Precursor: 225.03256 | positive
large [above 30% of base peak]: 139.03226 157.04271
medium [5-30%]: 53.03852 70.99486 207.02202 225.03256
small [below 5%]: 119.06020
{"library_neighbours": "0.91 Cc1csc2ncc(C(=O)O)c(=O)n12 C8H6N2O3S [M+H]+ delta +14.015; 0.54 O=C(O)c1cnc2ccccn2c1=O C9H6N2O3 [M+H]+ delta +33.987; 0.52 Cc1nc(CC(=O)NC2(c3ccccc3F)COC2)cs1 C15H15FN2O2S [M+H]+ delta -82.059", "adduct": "[M+H]+", "formula": "C9H8N2O3S", "fragments": "207.02202 C9H7N2O2S+, 139.03226 C6H7N2S+", "groups": "carboxylic acid, thiazole, pyrimidine", "smiles": "Cc1sc2ncc(C(=O)O)c(=O)n2c1C", "instrument": "Orbitrap ID-X", "collision_energy": "NCE 45%"}
